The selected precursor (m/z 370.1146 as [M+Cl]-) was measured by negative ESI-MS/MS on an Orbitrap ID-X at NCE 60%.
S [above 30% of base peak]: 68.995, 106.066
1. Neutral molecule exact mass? 335.1457
2. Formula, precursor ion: C14H20ClF3N3O3-
3. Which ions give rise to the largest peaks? 106.066 C7H8N-, 68.995 CF3-
4. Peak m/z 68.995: CF3-
5. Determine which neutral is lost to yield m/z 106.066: C7H12ClF3N2O3
6. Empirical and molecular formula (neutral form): C14H20F3N3O3
7. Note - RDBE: 5
8. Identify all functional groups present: amide; tertiary amine; morpholine; trifluoromethyl
9. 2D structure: Cc1noc(C(F)(F)F)c1C(=O)NCC(C)(C)N1CCOCC1
